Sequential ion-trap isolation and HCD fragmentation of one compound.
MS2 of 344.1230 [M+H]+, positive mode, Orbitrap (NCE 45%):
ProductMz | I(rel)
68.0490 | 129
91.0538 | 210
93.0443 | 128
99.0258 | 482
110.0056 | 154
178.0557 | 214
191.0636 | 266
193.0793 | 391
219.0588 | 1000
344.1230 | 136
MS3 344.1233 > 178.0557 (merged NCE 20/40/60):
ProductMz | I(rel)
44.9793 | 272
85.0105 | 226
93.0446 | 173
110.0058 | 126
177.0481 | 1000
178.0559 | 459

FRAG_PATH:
C18H19FN3OS+ -(C9H9FNO)-> C9H10N2S+
{"formula": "C18H18FN3OS", "smiles": "Cc1ccc(NC(=O)c2sc(-n3cccc3)nc2C(C)C)cc1F", "name": "N-(3-FLUORO-4-METHYLPHENYL)-4-(PROPAN-2-YL)-2-(1H-PYRROL-1-YL)-1,3-THIAZOLE-5-CARBOXAMIDE"}
